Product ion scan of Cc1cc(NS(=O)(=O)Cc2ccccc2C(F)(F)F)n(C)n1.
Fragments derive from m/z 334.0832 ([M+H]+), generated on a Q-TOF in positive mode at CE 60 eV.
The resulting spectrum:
186.072(2); 159.042(59); 158.038(2); 139.036(6); 119.030(10); 110.072(100); 109.045(81); 93.045(3); 83.060(18); 83.029(3); 69.045(3).
